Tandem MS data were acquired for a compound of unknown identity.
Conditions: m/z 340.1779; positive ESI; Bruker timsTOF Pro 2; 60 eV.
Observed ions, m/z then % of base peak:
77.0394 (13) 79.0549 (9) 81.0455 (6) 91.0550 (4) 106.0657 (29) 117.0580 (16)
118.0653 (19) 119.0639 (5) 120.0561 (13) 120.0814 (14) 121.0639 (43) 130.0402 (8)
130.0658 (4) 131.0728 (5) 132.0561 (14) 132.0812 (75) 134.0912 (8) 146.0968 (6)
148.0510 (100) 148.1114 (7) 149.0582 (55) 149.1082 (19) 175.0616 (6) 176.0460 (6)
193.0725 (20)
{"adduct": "[M+H]+", "formula": "C18H21N5O2", "smiles": "Cn1cnc2[nH]c(=O)cc(C(=O)NCc3cnccc3C(C)(C)C)c21"}
